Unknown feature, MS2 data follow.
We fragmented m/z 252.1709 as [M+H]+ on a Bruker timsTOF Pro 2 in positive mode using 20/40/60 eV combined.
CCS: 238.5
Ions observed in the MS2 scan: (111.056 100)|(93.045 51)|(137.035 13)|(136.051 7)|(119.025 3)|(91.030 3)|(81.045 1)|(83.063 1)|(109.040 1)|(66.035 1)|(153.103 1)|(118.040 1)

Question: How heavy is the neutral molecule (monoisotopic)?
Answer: 251.1634
Question: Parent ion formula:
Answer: C13H22N3O2+
Question: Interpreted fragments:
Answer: 137.035 C6H5N2O2+, 111.056 C5H7N2O+, 93.045 C5H5N2+
Question: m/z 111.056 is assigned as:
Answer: C5H7N2O+
Question: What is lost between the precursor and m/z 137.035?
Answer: C7H17N
Question: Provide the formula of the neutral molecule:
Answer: C13H21N3O2
Question: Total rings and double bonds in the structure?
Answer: 5
Question: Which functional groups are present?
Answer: urea; pyridine
Question: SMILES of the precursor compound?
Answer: CC(C)Oc1ncccc1NC(=O)NC(C)(C)C
